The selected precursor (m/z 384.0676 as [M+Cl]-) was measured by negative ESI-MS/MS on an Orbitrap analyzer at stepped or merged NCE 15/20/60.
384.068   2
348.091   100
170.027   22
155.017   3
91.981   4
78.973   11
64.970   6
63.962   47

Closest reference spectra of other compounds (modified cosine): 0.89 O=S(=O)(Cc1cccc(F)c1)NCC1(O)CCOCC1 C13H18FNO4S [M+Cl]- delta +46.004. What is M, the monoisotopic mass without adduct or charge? 349.0984. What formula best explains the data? C17H19NO5S. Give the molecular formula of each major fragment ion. 348.091 C17H18NO5S-, 170.027 C7H8NO2S-, 78.973 HNO2S-, 64.970 HO2S-, 63.962 O2S-. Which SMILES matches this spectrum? CC(O)(CNS(=O)(=O)Cc1ccccc1)c1ccc2c(c1)OCO2.
